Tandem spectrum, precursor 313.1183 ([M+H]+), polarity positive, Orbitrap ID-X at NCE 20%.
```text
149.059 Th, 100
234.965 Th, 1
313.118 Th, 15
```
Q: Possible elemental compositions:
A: C17H16N2O4 (+0.1 ppm), C9H18ClFN6O3 (-0.9 ppm), C10H16N8O2S (-2.1 ppm), C12H16F4N2O3 (+4.2 ppm); 25 CHNOPSFCl formulas within 5 ppm
Q: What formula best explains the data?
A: C17H16N2O4
Q: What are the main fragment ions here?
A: 149.059 C9H9O2+
Q: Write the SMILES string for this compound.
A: COc1c(C)cccc1C(=O)Nc1ccc2c(c1)NC(=O)CO2
